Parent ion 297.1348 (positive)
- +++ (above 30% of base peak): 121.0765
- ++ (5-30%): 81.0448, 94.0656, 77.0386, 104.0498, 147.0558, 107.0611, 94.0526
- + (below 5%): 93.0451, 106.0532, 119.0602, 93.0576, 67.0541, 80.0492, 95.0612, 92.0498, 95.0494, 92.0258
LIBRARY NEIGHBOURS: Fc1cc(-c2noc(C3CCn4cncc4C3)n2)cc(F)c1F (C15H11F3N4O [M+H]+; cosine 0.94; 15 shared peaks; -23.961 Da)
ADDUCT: [M+H]+
NEUTRAL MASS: 296.1273
FORMULA: C16H16N4O2
RDBE: 11
SMILES: COc1ccc(-c2noc(C3CCn4cncc4C3)n2)cc1
NAME: 5-{5H,6H,7H,8H-imidazo[1,5-a]pyridin-7-yl}-3-(4-methoxyphenyl)-1,2,4-oxadiazole
INSTRUMENT: Bruker timsTOF Pro 2
COLLISION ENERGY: 60 eV
CCS: 176.6
